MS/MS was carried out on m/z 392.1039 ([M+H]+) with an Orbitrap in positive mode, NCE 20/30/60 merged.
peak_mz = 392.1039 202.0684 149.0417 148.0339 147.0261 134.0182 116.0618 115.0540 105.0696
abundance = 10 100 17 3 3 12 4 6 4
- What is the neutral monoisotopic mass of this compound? 391.0966
- Best-fit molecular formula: C19H16F3N3OS
- Fragment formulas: 202.0684 C12H12NS+
- Structure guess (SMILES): C(F)(F)(F)c1ccc(C(=O)NCCc2nc(-c3ccccc3)c(C)s2)cn1
